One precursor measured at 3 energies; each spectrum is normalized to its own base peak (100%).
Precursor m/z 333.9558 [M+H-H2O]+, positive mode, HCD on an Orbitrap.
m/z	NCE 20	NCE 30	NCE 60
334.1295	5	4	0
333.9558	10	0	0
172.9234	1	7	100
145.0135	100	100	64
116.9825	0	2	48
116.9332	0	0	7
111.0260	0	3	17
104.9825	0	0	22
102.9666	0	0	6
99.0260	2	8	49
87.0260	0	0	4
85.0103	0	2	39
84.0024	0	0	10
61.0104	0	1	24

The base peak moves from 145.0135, C6H9S2+, at the lowest energy to 172.9234, C5H2BrO2+, at the highest.
Formula: C11H14BrNO3S2
Molecular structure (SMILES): O=C(NCC1(O)CSCCSC1)c1ccc(Br)o1
